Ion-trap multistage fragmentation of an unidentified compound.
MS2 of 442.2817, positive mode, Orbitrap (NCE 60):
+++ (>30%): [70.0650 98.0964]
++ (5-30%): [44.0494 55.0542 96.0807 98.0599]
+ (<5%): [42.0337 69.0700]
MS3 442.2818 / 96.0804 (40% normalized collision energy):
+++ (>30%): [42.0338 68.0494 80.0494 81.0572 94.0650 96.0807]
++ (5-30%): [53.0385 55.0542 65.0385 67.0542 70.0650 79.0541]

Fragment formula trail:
C24H36N5O3+, minus C18H26N4O3 gives C6H10N+
Question: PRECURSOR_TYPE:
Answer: [M+H]+
Question: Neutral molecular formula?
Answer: C24H35N5O3
Question: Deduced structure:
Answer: CC(C)CN(C(=O)C1CN(Cc2nc3ccccc3c(=O)[nH]2)CCO1)C1CCN(C)CC1
